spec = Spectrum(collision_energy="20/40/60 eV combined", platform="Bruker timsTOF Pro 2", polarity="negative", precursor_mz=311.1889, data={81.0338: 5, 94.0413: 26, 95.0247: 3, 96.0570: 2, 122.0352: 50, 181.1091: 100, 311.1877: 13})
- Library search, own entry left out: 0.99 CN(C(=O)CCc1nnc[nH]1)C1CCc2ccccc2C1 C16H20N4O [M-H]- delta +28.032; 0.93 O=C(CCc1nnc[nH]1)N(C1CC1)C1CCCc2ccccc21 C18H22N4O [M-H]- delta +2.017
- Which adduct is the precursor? [M-H]-
- Suggest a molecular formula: C18H24N4O
- Determine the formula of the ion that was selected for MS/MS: C18H23N4O-
- Library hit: N-propyl-N-(1,2,3,4-tetrahydronaphthalen-2-yl)-3-(4H-1,2,4-triazol-3-yl)propanamide
- Candidate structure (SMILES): CCCN(C(=O)CCc1nnc[nH]1)C1CCc2ccccc2C1
